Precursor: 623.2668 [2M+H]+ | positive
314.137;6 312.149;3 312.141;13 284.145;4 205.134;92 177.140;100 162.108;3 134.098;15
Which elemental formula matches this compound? C14H21N3O3S. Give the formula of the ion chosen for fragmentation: C28H43N6O6S2+. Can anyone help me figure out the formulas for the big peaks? 205.134 C12H17N2O+, 134.098 C9H12N+. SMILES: CCNS(=O)(=O)N1CCCNC(=O)C1Cc1ccccc1. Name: 2-benzyl-N-ethyl-3-oxo-1,4-diazepane-1-sulfonamide. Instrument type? Bruker timsTOF Pro 2. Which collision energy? 40 eV. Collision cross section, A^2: 221.2.
